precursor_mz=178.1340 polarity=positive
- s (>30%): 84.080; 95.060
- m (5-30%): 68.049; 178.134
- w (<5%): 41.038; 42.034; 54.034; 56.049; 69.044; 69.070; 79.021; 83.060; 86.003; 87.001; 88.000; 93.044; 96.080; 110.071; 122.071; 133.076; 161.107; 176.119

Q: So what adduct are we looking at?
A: [M+H]+
Q: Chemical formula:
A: C10H15N3
Q: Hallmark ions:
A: 84.080 = tetrahydropyridinium (piperidine type)
Q: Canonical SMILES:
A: Cc1nccnc1N1CCCCC1
Q: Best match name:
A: Modaline
Q: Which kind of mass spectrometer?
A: Orbitrap ID-X
Q: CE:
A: 45% (normalized)
